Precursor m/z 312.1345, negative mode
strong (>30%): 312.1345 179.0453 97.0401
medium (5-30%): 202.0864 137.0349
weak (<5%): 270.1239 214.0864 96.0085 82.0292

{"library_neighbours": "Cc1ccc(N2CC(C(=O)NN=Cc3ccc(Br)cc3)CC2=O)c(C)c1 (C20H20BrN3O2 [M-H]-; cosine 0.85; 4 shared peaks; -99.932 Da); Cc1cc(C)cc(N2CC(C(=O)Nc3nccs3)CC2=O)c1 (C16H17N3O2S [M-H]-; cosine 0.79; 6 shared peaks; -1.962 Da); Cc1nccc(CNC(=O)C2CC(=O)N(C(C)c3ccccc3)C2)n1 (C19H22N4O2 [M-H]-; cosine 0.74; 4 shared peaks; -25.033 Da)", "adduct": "[M-H]-", "neutral_mass": "313.1426", "formula": "C17H19N3O3", "fragments": "270.1239 C15H16N3O2-; 202.0864 C12H12NO2-; 179.0453 C8H7N2O3-; 137.0349 C6H5N2O2-; 97.0401 C4H5N2O-; 96.0085 C4H2NO2-; 82.0292 C4H4NO-", "smiles": "Cc1cc(NC(=O)C2CC(=O)N(c3ccc(CC)cc3)C2)no1", "name": "1-(4-ethylphenyl)-N-(5-methyl-1,2-oxazol-3-yl)-5-oxopyrrolidine-3-carboxamide", "instrument": "Orbitrap ID-X", "collision_energy": "NCE 20"}
